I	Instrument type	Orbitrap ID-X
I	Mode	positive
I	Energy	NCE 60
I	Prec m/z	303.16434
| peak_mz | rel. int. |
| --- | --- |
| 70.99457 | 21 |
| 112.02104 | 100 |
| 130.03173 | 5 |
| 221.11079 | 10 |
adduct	[M+H]+
formula	C16H22N4S
smiles	Cc1cnn(C2CC3CCC(C2)N3Cc2csc(C)n2)c1
